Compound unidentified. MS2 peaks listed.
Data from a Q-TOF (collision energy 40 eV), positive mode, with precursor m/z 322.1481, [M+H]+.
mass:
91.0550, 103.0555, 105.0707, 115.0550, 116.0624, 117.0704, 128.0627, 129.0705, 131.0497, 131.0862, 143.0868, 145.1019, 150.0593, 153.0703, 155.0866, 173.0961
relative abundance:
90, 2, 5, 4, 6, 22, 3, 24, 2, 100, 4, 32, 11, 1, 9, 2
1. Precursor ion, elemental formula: C17H24NO3S+
2. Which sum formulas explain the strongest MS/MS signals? 155.0866 C12H11+, 150.0593 C5H12NO2S+, 145.1019 C11H13+, 131.0862 C10H11+, 129.0705 C10H9+, 117.0704 C9H9+, 116.0624 C9H8+, 91.0550 C7H7+
3. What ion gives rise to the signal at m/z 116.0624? C9H8+
4. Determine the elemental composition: C17H23NO3S
5. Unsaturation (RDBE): 7
6. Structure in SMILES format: CC1C(NC(=O)CC2CC2Cc2ccccc2)CCS1(=O)=O
7. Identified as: 2-[(1RS,2RS)-2-benzylcyclopropyl]-N-[(2RS&,3RS&)-2-methyl-1,1-dioxo-1lambda6-thiolan-3-yl]acetamide
